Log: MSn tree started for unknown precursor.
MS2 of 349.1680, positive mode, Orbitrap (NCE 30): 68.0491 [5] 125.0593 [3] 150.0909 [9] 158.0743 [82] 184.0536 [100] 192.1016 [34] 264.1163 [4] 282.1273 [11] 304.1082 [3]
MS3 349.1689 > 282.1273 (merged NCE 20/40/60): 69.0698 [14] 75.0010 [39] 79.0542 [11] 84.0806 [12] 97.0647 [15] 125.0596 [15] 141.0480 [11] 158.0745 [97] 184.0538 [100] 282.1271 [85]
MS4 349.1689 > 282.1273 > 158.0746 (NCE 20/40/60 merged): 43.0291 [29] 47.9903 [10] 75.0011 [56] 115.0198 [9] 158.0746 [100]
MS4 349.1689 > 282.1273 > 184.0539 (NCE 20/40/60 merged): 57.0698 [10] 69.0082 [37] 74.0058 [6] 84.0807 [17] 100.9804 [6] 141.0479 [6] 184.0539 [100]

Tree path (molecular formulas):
C17H25N4O2S+ -(C4H5N)-> C13H20N3O2S+ -(C7H8O2)-> C6H12N3S+
C17H25N4O2S+ -(C4H5N)-> C13H20N3O2S+ -(C6H10O)-> C7H10N3OS+
{"adduct": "[M+H]+", "formula": "C17H24N4O2S", "smiles": "CC(C)Cc1nnc(NC(=O)CC2(n3cccc3)CCOCC2)s1", "name": "EiM08-38804"}
